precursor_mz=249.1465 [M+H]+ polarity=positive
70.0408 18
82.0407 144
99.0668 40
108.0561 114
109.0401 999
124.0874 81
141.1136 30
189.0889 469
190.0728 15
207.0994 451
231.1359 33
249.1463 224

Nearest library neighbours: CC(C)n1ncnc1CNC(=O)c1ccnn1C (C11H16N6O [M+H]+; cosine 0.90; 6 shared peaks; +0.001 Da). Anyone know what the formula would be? C11H16N6O. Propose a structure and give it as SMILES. N(Cc1ncnn1C(C)C)C(=O)c1cc(C)n[nH]1. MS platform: Bruker timsTOF Pro 2. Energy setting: 20/40/60 eV combined. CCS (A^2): 158.0.
